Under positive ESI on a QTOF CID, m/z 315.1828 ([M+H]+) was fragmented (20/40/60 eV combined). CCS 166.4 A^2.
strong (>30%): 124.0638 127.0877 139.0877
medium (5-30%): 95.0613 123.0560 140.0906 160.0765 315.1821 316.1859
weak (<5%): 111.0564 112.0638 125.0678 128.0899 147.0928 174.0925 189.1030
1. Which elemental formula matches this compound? C17H22N4O2
2. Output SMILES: COc1c(CNC2CC(=O)N(c3ccccc3)C2)c(C)nn1C
3. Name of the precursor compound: 4-{[(5-methoxy-1,3-dimethyl-1H-pyrazol-4-yl)methyl]amino}-1-phenylpyrrolidin-2-one
